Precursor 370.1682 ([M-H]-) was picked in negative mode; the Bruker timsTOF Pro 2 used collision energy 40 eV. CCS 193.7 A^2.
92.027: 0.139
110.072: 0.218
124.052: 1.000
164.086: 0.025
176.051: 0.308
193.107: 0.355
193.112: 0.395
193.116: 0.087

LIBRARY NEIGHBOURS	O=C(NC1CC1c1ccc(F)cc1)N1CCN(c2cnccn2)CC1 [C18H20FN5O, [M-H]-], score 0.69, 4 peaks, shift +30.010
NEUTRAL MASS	371.1758
FORMULA	C19H22FN5O2
SMILES	C1(NC(=O)N2CCN(c3nccc(OC)n3)CC2)CC1c1cccc(F)c1
